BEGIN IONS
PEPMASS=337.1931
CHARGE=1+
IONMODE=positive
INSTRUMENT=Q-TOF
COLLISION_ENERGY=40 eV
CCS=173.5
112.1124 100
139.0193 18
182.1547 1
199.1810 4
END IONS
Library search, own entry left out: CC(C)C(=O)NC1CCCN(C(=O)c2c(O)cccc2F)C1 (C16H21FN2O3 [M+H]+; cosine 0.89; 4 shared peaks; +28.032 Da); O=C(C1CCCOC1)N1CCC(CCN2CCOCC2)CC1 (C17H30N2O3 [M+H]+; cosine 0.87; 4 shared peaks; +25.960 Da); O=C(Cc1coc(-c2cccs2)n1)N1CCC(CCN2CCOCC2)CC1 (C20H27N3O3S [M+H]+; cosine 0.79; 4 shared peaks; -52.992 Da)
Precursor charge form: [M+H]+
Computed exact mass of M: 336.1849
Neutral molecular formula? C18H25FN2O3
Write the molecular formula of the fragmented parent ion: C18H26FN2O3+
SMILES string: O1CCN(CCC2CCN(C(=O)c3cc(F)ccc3O)CC2)CC1
